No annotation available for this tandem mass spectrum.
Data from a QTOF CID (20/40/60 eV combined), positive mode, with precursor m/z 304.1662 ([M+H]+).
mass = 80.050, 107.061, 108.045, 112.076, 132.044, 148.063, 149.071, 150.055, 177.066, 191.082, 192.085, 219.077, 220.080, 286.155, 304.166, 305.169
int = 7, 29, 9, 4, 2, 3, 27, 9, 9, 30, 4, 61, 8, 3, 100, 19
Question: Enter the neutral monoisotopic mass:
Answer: 303.1583
Question: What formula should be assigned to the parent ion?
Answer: C16H22N3O3+
Question: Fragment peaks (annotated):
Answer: 219.077 C11H11N2O3+; 191.082 C10H11N2O2+; 177.066 C9H9N2O2+; 149.071 C8H9N2O+; 148.063 C8H8N2O+; 112.076 C6H10NO+; 80.050 C5H6N+
Question: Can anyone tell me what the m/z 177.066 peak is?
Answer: C9H9N2O2+
Question: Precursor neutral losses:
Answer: C5H11N (piperidine) to 219.077
Question: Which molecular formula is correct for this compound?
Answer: C16H21N3O3
Question: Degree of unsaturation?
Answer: 8
Question: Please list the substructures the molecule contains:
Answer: amide; benzene ring; piperidine
Question: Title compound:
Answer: N-[3-acetamido-5-(piperidine-1-carbonyl)phenyl]acetamide
Question: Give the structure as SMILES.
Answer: CC(=O)Nc1cc(NC(C)=O)cc(C(=O)N2CCCCC2)c1
